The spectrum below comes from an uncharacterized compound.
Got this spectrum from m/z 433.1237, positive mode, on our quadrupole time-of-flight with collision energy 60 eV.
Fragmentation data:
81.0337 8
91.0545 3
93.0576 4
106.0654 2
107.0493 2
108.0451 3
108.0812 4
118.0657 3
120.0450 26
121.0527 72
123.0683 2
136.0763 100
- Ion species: [M+H]+
- Neutral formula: C21H21FN2O5S
- Tentative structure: N(CC(=O)N(C)Cc1ccco1)(c1ccccc1OC)S(=O)(=O)c1ccc(F)cc1
